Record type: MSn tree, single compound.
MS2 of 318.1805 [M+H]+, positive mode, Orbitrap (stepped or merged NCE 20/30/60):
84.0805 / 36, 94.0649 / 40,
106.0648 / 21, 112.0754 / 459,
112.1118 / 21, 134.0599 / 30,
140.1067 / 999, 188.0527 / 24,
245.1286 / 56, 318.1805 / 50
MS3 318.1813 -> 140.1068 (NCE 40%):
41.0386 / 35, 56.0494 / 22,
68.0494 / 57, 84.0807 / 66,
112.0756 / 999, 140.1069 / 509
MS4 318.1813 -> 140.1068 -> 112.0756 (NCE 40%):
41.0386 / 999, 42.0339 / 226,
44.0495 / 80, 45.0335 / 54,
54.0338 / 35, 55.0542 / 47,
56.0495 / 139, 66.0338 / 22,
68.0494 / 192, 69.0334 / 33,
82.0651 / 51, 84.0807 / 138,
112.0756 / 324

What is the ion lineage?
C17H24N3O3+ -(C9H10N2O2)-> C8H14NO+ -(C2H4)-> C6H10NO+
- Formula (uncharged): C17H23N3O3
- In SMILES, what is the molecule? CNC(=O)c1cccc(NC(=O)C2(N3CCOCC3)CCC2)c1
